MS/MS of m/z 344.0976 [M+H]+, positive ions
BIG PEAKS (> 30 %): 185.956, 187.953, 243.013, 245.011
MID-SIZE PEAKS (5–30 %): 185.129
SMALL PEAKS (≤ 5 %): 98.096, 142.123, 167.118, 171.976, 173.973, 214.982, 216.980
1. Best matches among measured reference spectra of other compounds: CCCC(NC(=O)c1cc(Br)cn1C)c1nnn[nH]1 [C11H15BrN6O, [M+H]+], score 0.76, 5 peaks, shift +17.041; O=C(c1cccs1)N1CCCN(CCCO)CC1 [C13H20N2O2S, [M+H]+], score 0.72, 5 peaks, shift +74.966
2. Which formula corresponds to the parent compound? C14H22BrN3O2
3. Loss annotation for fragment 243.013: C5H11NO
4. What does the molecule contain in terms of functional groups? amide; alcohol; tertiary amine; piperidine; aryl bromide
5. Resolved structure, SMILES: C1(O)CCN(CCCNC(=O)c2cc(Br)cn2C)CC1
6. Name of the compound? 4-bromo-N-[3-(4-hydroxypiperidin-1-yl)propyl]-1-methyl-1H-pyrrole-2-carboxamide
7. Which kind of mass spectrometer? Bruker timsTOF Pro 2
8. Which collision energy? 40 eV
9. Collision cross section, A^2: 174.4
